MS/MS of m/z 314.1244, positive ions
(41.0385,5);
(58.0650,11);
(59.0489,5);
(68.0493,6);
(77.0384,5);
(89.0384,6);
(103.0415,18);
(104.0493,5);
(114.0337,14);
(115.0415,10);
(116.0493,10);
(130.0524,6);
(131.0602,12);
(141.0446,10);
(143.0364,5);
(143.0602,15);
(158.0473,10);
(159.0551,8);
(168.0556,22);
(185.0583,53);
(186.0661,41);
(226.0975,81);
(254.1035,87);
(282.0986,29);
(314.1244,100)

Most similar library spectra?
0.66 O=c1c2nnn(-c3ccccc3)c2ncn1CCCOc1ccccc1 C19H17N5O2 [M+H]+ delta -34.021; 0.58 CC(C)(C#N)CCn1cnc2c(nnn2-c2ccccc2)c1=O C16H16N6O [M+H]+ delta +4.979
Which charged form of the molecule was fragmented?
[M+H]+
What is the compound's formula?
C15H15N5O3
Key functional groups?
ester; methoxy; benzene ring; pyrimidine
Resolved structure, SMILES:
C(CC)(C(=O)OC)n1cnc2c(nnn2-c2ccccc2)c1=O
Which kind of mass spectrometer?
Orbitrap ID-X, MSn scans merged into one pseudo-MS2
CE:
stepped or merged NCE 20/30/40/60
